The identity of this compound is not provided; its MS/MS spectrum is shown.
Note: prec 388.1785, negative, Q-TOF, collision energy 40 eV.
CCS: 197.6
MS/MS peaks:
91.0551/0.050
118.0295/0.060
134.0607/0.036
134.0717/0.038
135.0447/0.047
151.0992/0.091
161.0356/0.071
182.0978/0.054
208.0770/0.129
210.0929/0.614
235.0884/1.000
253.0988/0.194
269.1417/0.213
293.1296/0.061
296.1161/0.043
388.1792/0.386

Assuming [M-H]-, what neutral mass results? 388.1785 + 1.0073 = 389.1858 Da.
10 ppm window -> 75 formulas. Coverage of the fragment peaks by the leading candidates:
C19H24FN5O3 -1.4 ppm, 100%
C22H23N5O2 +1.5 ppm, 100%
C20H28N3O3P -2.7 ppm, 100%
C17H24ClN9 +3.7 ppm, 100%
Explained-intensity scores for C22H23N5O2 and C17H24ClN9 are indistinguishable; the molecular formula is C22H23N5O2 (+1.5 ppm, RDBE 14).
Going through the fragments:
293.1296 C18H17N2O2-, loss of C4H5N3
253.0988 C15H13N2O2-, loss of C7H9N3
235.0884 C15H11N2O-, loss of C7H11N3O
210.0929 C14H12NO-, loss of C8H10N4O
208.0770 C14H10NO-, loss of C8H12N4O
182.0978 C13H12N-, loss of C9H10N4O2
161.0356 C8H5N2O2-, loss of C14H17N3
151.0992 C7H11N4-, loss of C15H11NO2
118.0295 C7H4NO-, loss of C15H18N4O
Putative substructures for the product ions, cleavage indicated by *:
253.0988 *NC(=O)c1ccccc1NC(=O)c1cccc(C)c1
210.0929 *c1ccccc1NC(=O)c1cccc(C)c1
208.0770 *c1ccccc1NC(=O)c1cccc(C)c1
161.0356 *NC(=O)c1ccccc1NC(*)=O
On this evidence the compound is N-{2-methyl-5H,6H,7H,8H-[1,2,4]triazolo[1,5-a]pyridin-6-yl}-2-(3-methylbenzamido)benzamide (C22H23N5O2), SMILES Cc1cccc(C(=O)Nc2ccccc2C(=O)NC2CCc3nc(C)nn3C2)c1.
